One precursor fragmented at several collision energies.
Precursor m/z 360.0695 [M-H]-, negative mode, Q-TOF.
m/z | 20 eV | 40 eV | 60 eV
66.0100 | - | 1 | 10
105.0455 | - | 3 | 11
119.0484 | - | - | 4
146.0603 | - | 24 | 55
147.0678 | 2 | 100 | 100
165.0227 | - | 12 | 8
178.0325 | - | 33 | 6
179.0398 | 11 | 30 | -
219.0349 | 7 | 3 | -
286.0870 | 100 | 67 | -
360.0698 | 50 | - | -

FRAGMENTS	179.0398 C7H7N4S-; 178.0325 C9H8NOS-; 147.0678 C7H7N4-; 146.0603 C9H8NO-
FORMULA	C16H16ClN5OS
SMILES	Cc1cc(C)n2c(SCC(=O)Nc3ccc(C)c(Cl)c3)nnc2n1
